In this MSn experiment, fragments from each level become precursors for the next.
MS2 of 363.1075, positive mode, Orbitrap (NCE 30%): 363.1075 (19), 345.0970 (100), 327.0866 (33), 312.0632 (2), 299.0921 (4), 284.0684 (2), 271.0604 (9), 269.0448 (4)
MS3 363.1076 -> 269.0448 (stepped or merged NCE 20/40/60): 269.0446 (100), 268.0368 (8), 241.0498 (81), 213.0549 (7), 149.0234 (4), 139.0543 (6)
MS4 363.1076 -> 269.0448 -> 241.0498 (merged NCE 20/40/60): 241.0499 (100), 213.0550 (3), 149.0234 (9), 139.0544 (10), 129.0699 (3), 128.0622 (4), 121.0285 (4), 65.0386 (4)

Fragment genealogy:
C18H19O8+ -(C3H10O3)-> C15H9O5+ -(CO)-> C14H9O4+
Question: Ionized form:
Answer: [M+H]+
Question: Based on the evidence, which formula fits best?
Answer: C18H18O8
Question: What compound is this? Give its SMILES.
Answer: C(O)(CO)C(CO)c1c(O)cc(OC)c2c(=O)c3c(O)cccc3oc12
Question: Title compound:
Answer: Secosterigmatocystin
